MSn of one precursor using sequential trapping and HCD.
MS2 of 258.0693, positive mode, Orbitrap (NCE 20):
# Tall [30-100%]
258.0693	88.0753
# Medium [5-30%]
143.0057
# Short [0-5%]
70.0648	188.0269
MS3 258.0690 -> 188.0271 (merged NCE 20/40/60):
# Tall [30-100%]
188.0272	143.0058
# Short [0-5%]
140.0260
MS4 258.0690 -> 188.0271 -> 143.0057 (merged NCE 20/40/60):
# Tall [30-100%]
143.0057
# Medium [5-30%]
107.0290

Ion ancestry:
C12H14ClFNO2+ -(C4H6O)-> C8H8ClFNO+ -(CH3NO)-> C7H5ClF+
Precursor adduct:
[M+H]+
Neutral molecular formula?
C12H13ClFNO2
Annotated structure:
Clc1cccc(F)c1CC(=O)N1CC(CO)C1
